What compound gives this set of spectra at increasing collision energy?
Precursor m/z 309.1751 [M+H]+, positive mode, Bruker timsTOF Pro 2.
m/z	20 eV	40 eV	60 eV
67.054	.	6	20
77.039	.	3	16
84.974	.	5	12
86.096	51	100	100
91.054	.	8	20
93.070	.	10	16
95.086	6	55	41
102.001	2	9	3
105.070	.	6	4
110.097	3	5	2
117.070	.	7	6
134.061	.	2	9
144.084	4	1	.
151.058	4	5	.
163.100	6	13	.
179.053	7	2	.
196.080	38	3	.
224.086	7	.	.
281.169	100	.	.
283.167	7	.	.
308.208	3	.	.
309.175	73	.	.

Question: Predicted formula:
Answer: C15H24N4OS
Question: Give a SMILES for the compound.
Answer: O=C(NCC1(N2CCCCC2)CCCCC1)c1cnns1
Question: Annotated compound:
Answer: N-{[1-(piperidin-1-yl)cyclohexyl]methyl}-1,2,3-thiadiazole-5-carboxamide
